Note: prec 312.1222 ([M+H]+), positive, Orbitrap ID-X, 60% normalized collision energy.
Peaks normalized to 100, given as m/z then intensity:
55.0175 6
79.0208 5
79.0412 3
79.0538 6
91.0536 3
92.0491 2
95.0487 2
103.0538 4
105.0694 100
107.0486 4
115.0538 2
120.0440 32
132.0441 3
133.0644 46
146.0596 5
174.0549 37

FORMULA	C18H17NO4
SMILES	COC(=O)c1ccccc1NC(=O)C1COc2ccccc2C1
